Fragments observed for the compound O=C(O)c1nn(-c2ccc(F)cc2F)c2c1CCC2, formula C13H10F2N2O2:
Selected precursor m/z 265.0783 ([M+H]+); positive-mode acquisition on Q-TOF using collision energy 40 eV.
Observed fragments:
+++ (above 30% of base peak)	153.039	247.069
++ (5-30%)	140.031	179.052	191.042	203.054	219.073	245.053
